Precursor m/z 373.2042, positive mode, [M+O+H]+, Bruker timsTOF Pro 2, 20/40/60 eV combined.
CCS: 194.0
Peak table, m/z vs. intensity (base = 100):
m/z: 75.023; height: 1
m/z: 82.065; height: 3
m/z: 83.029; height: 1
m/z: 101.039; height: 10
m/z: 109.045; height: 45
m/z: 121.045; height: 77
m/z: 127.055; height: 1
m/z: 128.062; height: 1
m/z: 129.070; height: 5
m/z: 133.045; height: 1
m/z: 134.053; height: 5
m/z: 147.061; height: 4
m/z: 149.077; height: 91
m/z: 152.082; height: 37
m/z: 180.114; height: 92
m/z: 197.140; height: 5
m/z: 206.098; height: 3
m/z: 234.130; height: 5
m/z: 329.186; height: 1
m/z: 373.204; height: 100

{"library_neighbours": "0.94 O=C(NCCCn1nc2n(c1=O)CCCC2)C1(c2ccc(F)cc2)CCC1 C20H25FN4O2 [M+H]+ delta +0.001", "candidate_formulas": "C17H26F2N4O2 (-1.0 ppm), C16H30F2O6 (+2.7 ppm), C14H30ClFN4O3 (+8.3 ppm), C13H30FN4O4P (+8.8 ppm); 44 CHNOPSFCl formulas within 10 ppm", "formula": "C17H26F2N4O2", "smiles": "Cn1nccc1C1OCCC1CNC(=O)C1CCN(CC(F)F)CC1"}
